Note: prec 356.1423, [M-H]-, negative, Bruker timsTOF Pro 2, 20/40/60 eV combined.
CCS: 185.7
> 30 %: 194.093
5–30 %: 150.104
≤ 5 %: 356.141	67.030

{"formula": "C19H20FN3O3", "groups": "carboxylic acid, amide, benzene ring, piperidine, pyrazole, aryl fluoride", "smiles": "O=C(O)c1cn[nH]c1C1CCCCN1C(=O)CC=Cc1ccc(F)cc1", "name": "5-{1-[4-(4-fluorophenyl)but-3-enoyl]piperidin-2-yl}-1H-pyrazole-4-carboxylic acid"}
